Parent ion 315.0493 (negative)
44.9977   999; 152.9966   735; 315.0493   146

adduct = [M+HCOO]-
formula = C10H11ClN4O3
precursor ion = C11H12ClN4O5-
smiles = n1cnc2c(ncn2C2CC(O)C(CO)O2)c1Cl
instrument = Orbitrap ID-X
collision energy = NCE 15%
